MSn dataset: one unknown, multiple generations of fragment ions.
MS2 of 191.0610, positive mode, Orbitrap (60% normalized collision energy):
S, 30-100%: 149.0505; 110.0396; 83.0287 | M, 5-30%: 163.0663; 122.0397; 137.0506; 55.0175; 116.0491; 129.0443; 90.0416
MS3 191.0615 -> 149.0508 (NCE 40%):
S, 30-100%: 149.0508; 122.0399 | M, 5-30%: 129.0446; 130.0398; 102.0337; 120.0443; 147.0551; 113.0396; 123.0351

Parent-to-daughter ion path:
C10H8FN2O+ -(C2H2O)-> C8H6FN2+
Identify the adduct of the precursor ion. [M+H-H2O]+. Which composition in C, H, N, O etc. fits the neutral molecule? C10H9FN2O2. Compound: 3-(4-fluoro-1H-1,3-benzodiazol-2-yl)propanoic acid. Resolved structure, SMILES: C(=O)(O)CCc1nc2c(F)cccc2[nH]1.
